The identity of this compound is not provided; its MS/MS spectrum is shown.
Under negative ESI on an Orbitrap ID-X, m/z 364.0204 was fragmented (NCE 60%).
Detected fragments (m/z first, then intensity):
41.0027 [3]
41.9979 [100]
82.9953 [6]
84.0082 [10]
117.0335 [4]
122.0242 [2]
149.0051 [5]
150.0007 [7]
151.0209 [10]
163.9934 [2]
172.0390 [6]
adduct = [M-H]-
fragments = 84.0082 C3H2NO2-; 82.9953 C4H3S-; 41.9979 CNO-
formula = C17H13ClFNO3S
smiles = O=C(NCC(O)c1ccc(-c2ccsc2)o1)c1c(F)cccc1Cl
